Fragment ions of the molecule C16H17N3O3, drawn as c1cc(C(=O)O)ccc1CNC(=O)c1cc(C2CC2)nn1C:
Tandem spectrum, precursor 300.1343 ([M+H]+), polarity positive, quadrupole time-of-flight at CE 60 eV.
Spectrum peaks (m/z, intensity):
above 30% of base peak: 107.050 [C7H7O+],77.039 [C6H5+]. 5-30%: 95.061 [C5H7N2+],135.044 [C8H7O2+],79.055 [C6H7+],80.049,83.060 [C4H7N2+]. below 5%: 81.044 [C4H5N2+],81.058.
Collision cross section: 181.9
